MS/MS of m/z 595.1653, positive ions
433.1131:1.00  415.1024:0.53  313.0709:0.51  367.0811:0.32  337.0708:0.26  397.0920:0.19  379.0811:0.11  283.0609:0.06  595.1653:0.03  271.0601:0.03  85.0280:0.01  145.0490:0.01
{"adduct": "[M+H]+", "candidate_formulas": "C23H34ClF2N6O2PS2 (+0.2 ppm), C24H33ClF6N2O2S2 (+0.7 ppm), C27H30O15 (-0.8 ppm), C24H33ClF5O7P (+1.3 ppm), C30H28FN2O8P (+2.2 ppm); 454 CHNOPSFCl formulas within 5 ppm", "formula": "C27H30O15", "fragments": "433.1131 C21H21O10+; 415.1024 C21H19O9+; 397.0920 C21H17O8+; 379.0811 C21H15O7+; 367.0811 C20H15O7+; 337.0708 C19H13O6+; 313.0709 C17H13O6+; 283.0609 C16H11O5+", "class": "Phenylpropanoids and polyketides > Flavonoids", "np_class": "Shikimates and Phenylpropanoids > Flavonoids > Flavones", "groups": "phenol; alcohol; glycoside; benzene ring", "smiles": "O=c1cc(-c2ccc(O)cc2)oc2cc(O)c(C3OC(CO)C(O)C(O)C3OC3OC(CO)C(O)C(O)C3O)c(O)c12", "name": "Meloside A", "reported_from": "Cucumis sativus, Cucumis melo", "instrument": "Orbitrap ID-X", "collision_energy": "20% (normalized)"}
